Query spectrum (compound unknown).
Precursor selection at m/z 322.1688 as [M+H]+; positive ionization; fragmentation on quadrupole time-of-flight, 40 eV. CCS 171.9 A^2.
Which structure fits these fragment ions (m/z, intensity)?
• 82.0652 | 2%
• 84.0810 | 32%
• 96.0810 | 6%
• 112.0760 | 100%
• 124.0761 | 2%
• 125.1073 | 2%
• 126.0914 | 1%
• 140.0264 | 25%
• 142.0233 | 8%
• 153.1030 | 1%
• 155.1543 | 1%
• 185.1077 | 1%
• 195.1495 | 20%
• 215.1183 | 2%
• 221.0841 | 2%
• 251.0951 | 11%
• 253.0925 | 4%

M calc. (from [M+H]+): 322.1688 - 1.0073 = 321.1615 Da
Accurate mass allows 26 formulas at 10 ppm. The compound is C17H24ClN3O (+2.3 ppm, 7 rings plus double bonds).
Fragment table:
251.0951 C13H16ClN2O+, loss of pyrrolidine (C4H9N)
195.1495 C11H19N2O+, loss of C6H6ClN
140.0264 C7H7ClN+, loss of C10H18N2O
112.0760 C6H10NO+, loss of C11H15ClN2
96.0810 C6H10N+, loss of C11H15ClN2O
84.0810 C5H10N+, loss of C12H15ClN2O
Answer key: 2-[(2-chlorophenyl)amino]-1-{2-[(pyrrolidin-1-yl)methyl]pyrrolidin-1-yl}ethan-1-one (C17H24ClN3O); SMILES O=C(CNc1ccccc1Cl)N1CCCC1CN1CCCC1
